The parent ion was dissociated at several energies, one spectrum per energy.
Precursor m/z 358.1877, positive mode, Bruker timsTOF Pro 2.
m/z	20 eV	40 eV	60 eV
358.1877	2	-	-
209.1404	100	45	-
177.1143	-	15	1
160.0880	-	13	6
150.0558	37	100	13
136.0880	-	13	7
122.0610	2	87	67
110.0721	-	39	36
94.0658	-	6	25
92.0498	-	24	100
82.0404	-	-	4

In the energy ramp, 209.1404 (C10H17N4O+) starts as the base peak and 92.0498 (C6H6N+) ends as it.
Q: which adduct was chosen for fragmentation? [M+H]+
Which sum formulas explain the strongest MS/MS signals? 209.1404 C10H17N4O+; 177.1143 C9H13N4+; 160.0880 C9H10N3+; 150.0558 C8H8NO2+; 136.0880 C7H10N3+; 122.0610 C7H8NO+; 110.0721 C5H8N3+; 94.0658 C6H8N+
Composition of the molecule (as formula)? C18H23N5O3
Candidate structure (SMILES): COC1CC(c2nc(C3CC3)n[nH]2)N(C(=O)Cn2cccc(C)c2=O)C1
